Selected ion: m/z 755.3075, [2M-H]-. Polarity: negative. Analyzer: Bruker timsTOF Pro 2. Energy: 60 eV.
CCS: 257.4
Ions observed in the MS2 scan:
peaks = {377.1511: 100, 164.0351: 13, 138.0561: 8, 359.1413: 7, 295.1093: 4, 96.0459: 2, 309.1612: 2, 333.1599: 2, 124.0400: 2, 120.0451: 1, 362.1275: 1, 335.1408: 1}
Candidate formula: C22H22N2O4
Fragmentation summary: 377.1511 C22H21N2O4-; 164.0351 C8H6NO3-; 138.0561 C7H8NO2-
Hydrogen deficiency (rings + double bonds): 13
Structure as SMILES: COc1ccc(-c2ccc(CNC(=O)Cn3c(C)cc(O)cc3=O)cc2)cc1
What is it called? 2-(4-hydroxy-6-methyl-2-oxo-1,2-dihydropyridin-1-yl)-N-({4'-methoxy-[1,1'-biphenyl]-4-yl}methyl)acetamide
